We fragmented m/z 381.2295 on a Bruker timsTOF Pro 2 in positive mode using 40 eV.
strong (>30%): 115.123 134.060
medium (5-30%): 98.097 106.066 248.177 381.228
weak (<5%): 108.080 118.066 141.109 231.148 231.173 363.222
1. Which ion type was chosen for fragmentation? [M+H]+
2. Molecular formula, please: C22H28N4O2
3. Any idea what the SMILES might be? Cc1ccncc1CC(=O)NCC1CCCN(C(=O)Cc2cnccc2C)C1
